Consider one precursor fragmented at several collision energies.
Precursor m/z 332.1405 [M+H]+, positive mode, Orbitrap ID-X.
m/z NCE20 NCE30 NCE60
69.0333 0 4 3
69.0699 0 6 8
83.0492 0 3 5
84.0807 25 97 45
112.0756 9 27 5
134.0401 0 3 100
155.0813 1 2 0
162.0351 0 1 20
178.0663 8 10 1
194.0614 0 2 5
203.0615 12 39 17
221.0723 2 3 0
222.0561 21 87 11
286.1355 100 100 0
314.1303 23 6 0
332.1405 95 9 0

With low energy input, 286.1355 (C16H17FN3O+) is the prominent product ion; with high energy input, 134.0401 (C8H5FN+) is.
fragments	314.1303 C17H17FN3O2+; 286.1355 C16H17FN3O+; 203.0615 C11H8FN2O+; 162.0351 C9H5FNO+; 134.0401 C8H5FN+; 112.0756 C6H10NO+; 84.0807 C5H10N+
formula	C17H18FN3O3
smiles	Cc1oc(-c2ccccc2F)nc1C(=O)NC1C(=O)NCCC1C
